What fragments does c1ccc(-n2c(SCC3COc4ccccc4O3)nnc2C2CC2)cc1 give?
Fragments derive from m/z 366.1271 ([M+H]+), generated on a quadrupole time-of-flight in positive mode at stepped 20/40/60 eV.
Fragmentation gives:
91.055 <4> 109.029 <4> 121.029 <7> 144.076 <4> 149.061 <5> 202.044 <4> 216.060 <8> 217.067 <7> 218.076 <25> 242.075 <3> 258.107 <8> 366.129 <100>
CCS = 183.6
